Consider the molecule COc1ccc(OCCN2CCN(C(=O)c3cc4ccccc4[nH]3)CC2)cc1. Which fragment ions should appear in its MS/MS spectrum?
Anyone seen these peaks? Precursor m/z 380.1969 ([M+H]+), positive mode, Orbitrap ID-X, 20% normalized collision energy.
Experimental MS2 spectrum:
STRONG: [237.160 [C13H21N2O2+]]
MEDIUM: [380.197 [C22H26N3O3+] / 144.044 [C9H6NO+] / 263.139 [C14H19N2O3+]]
WEAK: [187.087 [C11H11N2O+] / 235.145 [C13H19N2O2+] / 256.145 [C15H18N3O+]]
